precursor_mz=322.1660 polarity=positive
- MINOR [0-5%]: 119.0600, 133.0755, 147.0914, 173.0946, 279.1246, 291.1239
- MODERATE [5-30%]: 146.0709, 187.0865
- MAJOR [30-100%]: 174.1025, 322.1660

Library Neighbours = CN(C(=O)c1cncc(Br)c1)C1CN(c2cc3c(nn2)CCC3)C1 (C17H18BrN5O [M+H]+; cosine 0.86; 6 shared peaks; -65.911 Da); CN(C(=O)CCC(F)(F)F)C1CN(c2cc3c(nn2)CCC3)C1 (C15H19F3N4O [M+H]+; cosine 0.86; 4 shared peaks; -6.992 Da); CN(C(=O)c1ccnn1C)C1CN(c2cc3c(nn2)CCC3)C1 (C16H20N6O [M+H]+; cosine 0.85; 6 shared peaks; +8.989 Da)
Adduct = [M+H]+
Formula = C18H19N5O
Smiles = CN(c1nc2ccccc2o1)C1CN(c2cc3c(nn2)CCC3)C1
Instrument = Orbitrap ID-X
Collision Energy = stepped or merged NCE 20/30/60
